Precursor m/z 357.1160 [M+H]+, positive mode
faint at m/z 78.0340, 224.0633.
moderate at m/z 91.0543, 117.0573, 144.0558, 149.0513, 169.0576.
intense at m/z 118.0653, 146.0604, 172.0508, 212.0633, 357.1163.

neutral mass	356.1085
formula	C18H14F2N4O2
smiles	FC(F)c1nc2ccccn2c1C(=O)NCc1ccc2c(c1)CC(=O)N2
instrument	Bruker timsTOF Pro 2
collision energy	stepped 20/40/60 eV
ccs	187.2
